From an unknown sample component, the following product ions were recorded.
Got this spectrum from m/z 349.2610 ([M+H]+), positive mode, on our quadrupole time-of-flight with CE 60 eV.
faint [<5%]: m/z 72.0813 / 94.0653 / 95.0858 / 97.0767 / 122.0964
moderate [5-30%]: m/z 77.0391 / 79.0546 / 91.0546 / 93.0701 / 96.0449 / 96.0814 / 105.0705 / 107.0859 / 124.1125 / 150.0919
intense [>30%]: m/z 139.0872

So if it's [M+H]+, the molecule itself is 349.2610 - 1.0073 = 348.2537 Da.
Within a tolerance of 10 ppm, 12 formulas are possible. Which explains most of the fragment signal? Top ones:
C12H32N10S +1.5 ppm, 36%
C19H32N4O2 +3.4 ppm, 100%
C12H29FN10O +7.9 ppm, 84%
C24H32N2 -8.1 ppm, 48%
Note: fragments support C19H32N4O2 best. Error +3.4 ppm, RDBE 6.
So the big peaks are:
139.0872 C7H11N2O+, loss of C12H22N2O
107.0859 C8H11+, loss of C11H22N4O2
96.0814 C6H10N+, loss of C13H23N3O2
91.0546 C7H7+, loss of C12H26N4O2
79.0546 C6H7+, loss of C13H26N4O2
Bond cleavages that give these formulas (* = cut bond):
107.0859 *CC1CC=CCC1C*
96.0814 *CN1CCC(*)CC1
79.0546 *C1CC=CCC1*
Conclusion: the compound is CCCNC(=O)CN1CCC(NC(=O)N2CC3CC=CCC3C2)CC1, formula C19H32N4O2.
